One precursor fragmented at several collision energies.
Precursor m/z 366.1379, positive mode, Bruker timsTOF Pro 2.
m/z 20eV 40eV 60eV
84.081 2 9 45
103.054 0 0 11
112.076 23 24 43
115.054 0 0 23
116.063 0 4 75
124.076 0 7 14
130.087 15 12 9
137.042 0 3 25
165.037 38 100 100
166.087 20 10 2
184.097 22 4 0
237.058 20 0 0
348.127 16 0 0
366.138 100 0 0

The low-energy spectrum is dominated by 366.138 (C18H24NO5S+), the high-energy spectrum by 165.037 (C9H9OS+).
ADDUCT	[M+H]+
FRAGMENTS	348.127 C18H22NO4S+; 237.058 C12H13O3S+; 184.097 C9H14NO3+; 166.087 C9H12NO2+; 165.037 C9H9OS+; 137.042 C8H9S+; 130.087 C6H12NO2+; 124.076 C7H10NO+
FORMULA	C18H23NO5S
SMILES	O=C(O)C1CCCN(C(=O)CCS(=O)(=O)c2ccc3c(c2)CCC3)C1
